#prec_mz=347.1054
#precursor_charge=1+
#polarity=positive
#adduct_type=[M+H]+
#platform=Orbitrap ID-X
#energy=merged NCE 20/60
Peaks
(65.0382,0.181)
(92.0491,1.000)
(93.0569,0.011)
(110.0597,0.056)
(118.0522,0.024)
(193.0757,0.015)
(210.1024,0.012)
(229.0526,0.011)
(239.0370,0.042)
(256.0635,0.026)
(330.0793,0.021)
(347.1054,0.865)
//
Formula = C20H15ClN4
Smiles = Clc1ccc(-c2nc(NCc3cccnc3)c3ccccc3n2)cc1
